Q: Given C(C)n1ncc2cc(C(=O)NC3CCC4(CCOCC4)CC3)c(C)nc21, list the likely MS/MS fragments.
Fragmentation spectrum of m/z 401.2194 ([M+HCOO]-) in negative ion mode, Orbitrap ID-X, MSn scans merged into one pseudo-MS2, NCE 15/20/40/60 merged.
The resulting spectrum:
5-30%: m/z 131.049 [C7H5N3-] 132.057 [C7H6N3-]
above 30% of base peak: m/z 44.998 160.088 [C9H10N3-] 355.214 [C20H27N4O2-]
